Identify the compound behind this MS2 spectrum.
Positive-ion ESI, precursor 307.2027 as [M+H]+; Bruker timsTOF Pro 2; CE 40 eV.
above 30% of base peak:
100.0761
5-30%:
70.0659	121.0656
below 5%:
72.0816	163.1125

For [M+H]+ the neutral molecule weighs 307.2027 - 1.0073 = 306.1954.
Entry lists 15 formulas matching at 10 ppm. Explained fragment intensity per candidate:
C14H27FN2O4 -0.2 ppm, 79%
C10H26N8OS +1.3 ppm, 79%
C17H26N2O3 +3.5 ppm, 100%
C15H23FN6 -4.6 ppm, 100%
C10H23FN8O2 +8.6 ppm, 82%
Equally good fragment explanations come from C17H26N2O3 and C15H23FN6. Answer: C17H26N2O3, with +3.5 ppm error and RDBE 6.
Interpreting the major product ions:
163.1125 C11H15O+, loss of C6H12N2O2
121.0656 C8H9O+, loss of C9H18N2O2; methoxybenzyl
100.0761 C5H10NO+, loss of C12H17NO2; methylene-morpholinium
72.0816 C4H10N+, loss of C13H17NO3
70.0659 C4H8N+, loss of C13H19NO3
Interpreted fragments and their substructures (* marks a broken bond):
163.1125 *CC(C)Cc1ccc(OC)cc1
121.0656 *Cc1ccc(OC)cc1
100.0761 *C1CN(C)CCO1
Verdict: COc1ccc(CC(C)CNC(=O)C2CN(C)CCO2)cc1 (formula C17H26N2O3).
